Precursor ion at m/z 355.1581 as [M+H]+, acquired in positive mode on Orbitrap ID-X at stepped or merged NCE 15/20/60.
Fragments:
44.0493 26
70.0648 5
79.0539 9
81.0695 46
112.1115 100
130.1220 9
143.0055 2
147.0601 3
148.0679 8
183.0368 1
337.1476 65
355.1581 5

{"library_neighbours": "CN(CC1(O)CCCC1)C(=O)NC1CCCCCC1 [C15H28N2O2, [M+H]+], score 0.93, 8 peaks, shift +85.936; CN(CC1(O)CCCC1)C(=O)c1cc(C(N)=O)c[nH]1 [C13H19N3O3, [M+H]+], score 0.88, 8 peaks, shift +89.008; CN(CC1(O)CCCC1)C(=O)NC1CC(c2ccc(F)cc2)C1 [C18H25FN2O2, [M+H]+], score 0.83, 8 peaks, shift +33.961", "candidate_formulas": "C8H22ClF3N8O2 (+0.5 ppm), C18H24ClFN2O2 (-0.6 ppm), C16H28F2O2S2 (+2.7 ppm); 32 CHNOPSFCl formulas within 5 ppm", "formula": "C18H24ClFN2O2", "name": "3-[3-(3-chloro-4-fluorophenyl)cyclobutyl]-1-[(1-hydroxycyclopentyl)methyl]-1-methylurea", "smiles": "O=C(NC1CC(c2ccc(F)c(Cl)c2)C1)N(C)CC1(O)CCCC1"}
